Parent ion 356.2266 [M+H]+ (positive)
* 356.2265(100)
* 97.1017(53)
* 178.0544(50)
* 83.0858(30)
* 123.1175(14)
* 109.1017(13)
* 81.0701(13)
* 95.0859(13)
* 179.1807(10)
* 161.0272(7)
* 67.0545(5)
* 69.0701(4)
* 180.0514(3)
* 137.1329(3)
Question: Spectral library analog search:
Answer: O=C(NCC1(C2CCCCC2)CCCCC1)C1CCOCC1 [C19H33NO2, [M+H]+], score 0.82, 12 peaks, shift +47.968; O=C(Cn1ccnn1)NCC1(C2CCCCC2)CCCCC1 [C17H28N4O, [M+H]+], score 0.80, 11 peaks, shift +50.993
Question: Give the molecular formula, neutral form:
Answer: C19H33NO3S
Question: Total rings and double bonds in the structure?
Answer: 4
Question: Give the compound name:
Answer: N-({[1,1'-bi(cyclohexane)]-1-yl}methyl)-1,1-dioxo-1lambda6-thiane-2-carboxamide
Question: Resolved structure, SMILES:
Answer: O=C(NCC1(C2CCCCC2)CCCCC1)C1CCCCS1(=O)=O
Question: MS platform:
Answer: Bruker timsTOF Pro 2
Question: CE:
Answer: stepped 20/40/60 eV
Question: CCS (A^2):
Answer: 187.8
